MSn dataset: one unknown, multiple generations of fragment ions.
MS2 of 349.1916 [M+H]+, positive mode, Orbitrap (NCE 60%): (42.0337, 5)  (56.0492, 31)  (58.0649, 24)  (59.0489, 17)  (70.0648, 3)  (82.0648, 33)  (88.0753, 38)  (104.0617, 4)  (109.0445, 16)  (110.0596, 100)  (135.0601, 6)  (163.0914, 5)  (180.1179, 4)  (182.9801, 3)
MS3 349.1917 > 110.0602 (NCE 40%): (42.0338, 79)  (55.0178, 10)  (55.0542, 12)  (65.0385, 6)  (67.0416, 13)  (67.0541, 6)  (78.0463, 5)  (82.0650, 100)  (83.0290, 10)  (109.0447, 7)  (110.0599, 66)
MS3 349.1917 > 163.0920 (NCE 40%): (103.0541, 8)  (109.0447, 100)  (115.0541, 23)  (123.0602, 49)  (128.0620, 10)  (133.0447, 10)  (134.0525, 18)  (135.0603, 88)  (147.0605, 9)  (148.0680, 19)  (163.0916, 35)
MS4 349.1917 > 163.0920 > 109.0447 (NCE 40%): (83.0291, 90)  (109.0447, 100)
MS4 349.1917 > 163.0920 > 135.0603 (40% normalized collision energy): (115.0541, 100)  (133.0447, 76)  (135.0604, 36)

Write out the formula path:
C19H26FN2O3+ -(C13H18FNO2)-> C6H8NO+
C19H26FN2O3+ -(C8H14N2O3)-> C11H12F+ -(C4H6)-> C7H6F+
C19H26FN2O3+ -(C8H14N2O3)-> C11H12F+ -(C2H4)-> C9H8F+
Formula: C19H25FN2O3
Smiles: COCCN1CC(C(=O)N2CCCC2Cc2cccc(F)c2)CC1=O
